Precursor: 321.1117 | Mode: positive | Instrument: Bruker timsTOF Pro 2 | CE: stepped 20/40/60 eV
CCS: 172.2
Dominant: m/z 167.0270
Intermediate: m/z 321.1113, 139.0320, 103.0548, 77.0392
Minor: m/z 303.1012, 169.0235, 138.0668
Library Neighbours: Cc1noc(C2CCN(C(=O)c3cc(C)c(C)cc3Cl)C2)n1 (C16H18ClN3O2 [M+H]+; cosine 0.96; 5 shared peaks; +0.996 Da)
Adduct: [M+H]+
Neutral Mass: 320.1040
Candidate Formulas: C8H17ClN10S (-0.8 ppm), C15H17ClN4O2 (+1.3 ppm), C10H14F6N4O (-8.6 ppm); 71 CHNOPSFCl formulas within 10 ppm
Formula: C15H17ClN4O2
Fragments: 167.0270 C9H8ClO+, 139.0320 C8H8Cl+, 103.0548 C8H7+
Diagnostic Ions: 77.0392 = phenyl
Groups: amide, benzene ring, aryl chloride
Smiles: Cc1cc(Cl)c(C(=O)NC2CCOC2c2ncn[nH]2)cc1C
